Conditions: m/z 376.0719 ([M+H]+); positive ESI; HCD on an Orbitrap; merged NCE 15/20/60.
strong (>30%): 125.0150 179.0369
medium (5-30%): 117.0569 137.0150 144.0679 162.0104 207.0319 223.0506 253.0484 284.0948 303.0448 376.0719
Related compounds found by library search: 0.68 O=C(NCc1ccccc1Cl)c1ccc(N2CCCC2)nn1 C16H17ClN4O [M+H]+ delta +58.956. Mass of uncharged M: 375.0654. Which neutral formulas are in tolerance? C9H18ClF4N3O4S (+0.9 ppm), C17H15Cl2N5O (-2.0 ppm), C11H12F2N7O4P (-2.7 ppm); 73 CHNOPSFCl formulas within 5 ppm. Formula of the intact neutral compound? C17H15Cl2N5O. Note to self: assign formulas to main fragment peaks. 125.0150 C7H6Cl+; 117.0569 C8H7N+. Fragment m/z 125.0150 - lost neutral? C10H10ClN5O. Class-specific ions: 125.0150 = chlorobenzyl. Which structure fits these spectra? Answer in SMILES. Cc1ccc(NC(=O)c2nnn(Cc3ccccc3Cl)c2N)c(Cl)c1.
